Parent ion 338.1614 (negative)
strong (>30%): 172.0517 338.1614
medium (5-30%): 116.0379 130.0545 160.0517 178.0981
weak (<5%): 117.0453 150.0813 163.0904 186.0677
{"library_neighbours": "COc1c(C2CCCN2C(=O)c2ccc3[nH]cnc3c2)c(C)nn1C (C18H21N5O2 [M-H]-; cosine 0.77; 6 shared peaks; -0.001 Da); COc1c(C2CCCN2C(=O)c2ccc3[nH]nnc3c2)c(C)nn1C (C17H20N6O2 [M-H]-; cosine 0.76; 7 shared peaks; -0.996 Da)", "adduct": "[M-H]-", "neutral_mass": "339.1695", "formula": "C18H21N5O2", "fragments": "178.0981 C9H12N3O-; 172.0517 C9H6N3O-; 160.0517 C8H6N3O-; 130.0545 C8H6N2-; 116.0379 C7H4N2-", "groups": "amide, methoxy, benzene ring, pyrrolidine, pyrazole", "smiles": "n1cc2c(C(=O)N3CCCC3c3c(C)nn(C)c3OC)cccc2[nH]1", "name": "4-[2-(5-methoxy-1,3-dimethyl-1H-pyrazol-4-yl)pyrrolidine-1-carbonyl]-1H-indazole", "instrument": "Bruker timsTOF Pro 2", "collision_energy": "20/40/60 eV combined", "ccs": "176.8"}
